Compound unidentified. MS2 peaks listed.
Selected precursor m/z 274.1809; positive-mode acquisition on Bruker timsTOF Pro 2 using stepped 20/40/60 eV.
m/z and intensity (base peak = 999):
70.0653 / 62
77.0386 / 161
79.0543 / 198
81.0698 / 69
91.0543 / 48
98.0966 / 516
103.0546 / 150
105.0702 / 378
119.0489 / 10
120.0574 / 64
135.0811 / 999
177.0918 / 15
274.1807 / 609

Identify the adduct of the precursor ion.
[M+H-CH3OH]+
What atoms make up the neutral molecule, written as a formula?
C18H27NO3
Please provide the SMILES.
COc1ccccc1C(C)CC(=O)NC(C)C1(OC)CCC1
